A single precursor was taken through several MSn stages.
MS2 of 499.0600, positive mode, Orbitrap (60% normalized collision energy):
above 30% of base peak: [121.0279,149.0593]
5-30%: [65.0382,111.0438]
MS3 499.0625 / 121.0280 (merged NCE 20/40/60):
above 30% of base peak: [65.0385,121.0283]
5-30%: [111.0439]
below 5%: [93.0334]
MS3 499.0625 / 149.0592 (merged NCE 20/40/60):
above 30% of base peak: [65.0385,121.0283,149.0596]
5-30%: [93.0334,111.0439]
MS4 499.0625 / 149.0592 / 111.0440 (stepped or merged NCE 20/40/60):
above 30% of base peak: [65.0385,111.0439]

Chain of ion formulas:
C21H24IO6+, minus C14H19IO4 gives C7H5O2+
C21H24IO6+, minus C12H15IO4 gives C9H9O2+, minus C3H2 gives C6H7O2+
Adduct	[M+H]+
Formula	C21H23IO6
Smiles	c1(I)c(OCC)cc(OCC)c(C(C)=O)c1OC(=O)c1ccc(OCC)cc1
